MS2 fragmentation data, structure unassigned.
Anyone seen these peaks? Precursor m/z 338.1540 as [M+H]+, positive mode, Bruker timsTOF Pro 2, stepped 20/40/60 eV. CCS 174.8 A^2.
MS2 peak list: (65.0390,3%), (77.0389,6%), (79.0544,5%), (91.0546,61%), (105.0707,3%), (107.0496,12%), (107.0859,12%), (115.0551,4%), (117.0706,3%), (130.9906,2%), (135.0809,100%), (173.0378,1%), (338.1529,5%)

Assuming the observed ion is [M+H]+, M is 338.1540 - 1.0073 = 337.1467 Da.
Mass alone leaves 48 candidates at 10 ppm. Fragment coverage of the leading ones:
C16H20F5NO +0.6 ppm, 100%
C13H24FN3O4S -1.3 ppm, 100%
C16H23N3O3S +2.1 ppm, 100%
C13H21F2N3O5 +5.3 ppm, 100%
Fragment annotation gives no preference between C16H23N3O3S and C16H20F5NO; C16H23N3O3S is the formula (+2.1 ppm, RDBE 7).
Interpreting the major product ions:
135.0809 C9H11O+, loss of C7H13N3O2S
115.0551 C9H7+, loss of C7H17N3O3S
107.0859 C8H11+, loss of C8H13N3O3S
107.0496 C7H7O+, loss of C9H17N3O2S
91.0546 C7H7+, loss of C9H17N3O3S; benzyl/tropylium
79.0544 C6H7+, loss of C10H17N3O3S
77.0389 C6H5+, loss of C10H19N3O3S; phenyl
Identified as N-[(2-ethoxyphenyl)methyl]-N-methyl-1-(propan-2-yl)-1H-pyrazole-4-sulfonamide (C16H23N3O3S); SMILES: CCOc1ccccc1CN(C)S(=O)(=O)c1cnn(C(C)C)c1
